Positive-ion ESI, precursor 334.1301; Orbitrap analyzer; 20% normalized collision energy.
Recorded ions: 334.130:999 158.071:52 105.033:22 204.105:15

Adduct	[M+H]+
Neutral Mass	333.1226
Formula	C18H15N5O2
Fragments	158.071 C9H8N3+
Rdbe	14
Name	N-{[3-(1-METHYL-1H-1,3-BENZODIAZOL-5-YL)-1,2,4-OXADIAZOL-5-YL]METHYL}BENZAMIDE
Smiles	Cn1cnc2cc(-c3noc(CNC(=O)c4ccccc4)n3)ccc21
